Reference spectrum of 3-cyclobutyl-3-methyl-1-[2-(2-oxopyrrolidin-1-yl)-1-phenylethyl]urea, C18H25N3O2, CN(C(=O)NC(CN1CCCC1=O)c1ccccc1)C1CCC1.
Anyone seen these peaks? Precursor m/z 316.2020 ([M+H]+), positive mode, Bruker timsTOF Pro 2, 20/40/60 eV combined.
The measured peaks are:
Abundant (>30%)	188.108
Less abundant (5-30%)	86.098 120.082 231.113
Low abundance (<5%)	91.055 105.071 160.113 170.098 187.124
CCS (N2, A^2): 176.7
